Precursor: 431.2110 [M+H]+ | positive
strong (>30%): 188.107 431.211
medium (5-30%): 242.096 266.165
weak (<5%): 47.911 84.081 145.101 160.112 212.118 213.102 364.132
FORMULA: C22H30N4O3S
PRECURSOR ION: C22H31N4O3S+
NAME: N-(CYCLOPROPYLMETHYL)-4-{[3,5-DIMETHYL-4-(PIPERIDINE-1-SULFONYL)-1H-PYRAZOL-1-YL]METHYL}BENZAMIDE
SMILES: Cc1nn(Cc2ccc(C(=O)NCC3CC3)cc2)c(C)c1S(=O)(=O)N1CCCCC1
INSTRUMENT: Orbitrap ID-X
COLLISION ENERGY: NCE 20%
